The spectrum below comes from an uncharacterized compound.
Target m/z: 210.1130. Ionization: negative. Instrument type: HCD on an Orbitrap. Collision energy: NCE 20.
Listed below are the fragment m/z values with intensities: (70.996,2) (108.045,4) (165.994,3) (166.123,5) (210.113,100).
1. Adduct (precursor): [M-H]-
2. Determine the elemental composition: C11H17NO3
3. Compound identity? 1-cyclohexyl-5-oxopyrrolidine-3-carboxylic acid
4. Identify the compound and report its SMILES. O=C(O)C1CC(=O)N(C2CCCCC2)C1
